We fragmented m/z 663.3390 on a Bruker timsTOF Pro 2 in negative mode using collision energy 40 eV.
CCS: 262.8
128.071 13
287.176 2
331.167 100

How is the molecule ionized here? [2M-H]-. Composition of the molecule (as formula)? C18H24N2O4. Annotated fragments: 331.167 C18H23N2O4-, 128.071 C6H10NO2-. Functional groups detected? carboxylic acid, amide, benzene ring, piperidine. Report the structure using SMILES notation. Cc1ccc(C)c(C(=O)N(C)CC(=O)N2CCC(C(=O)O)CC2)c1.
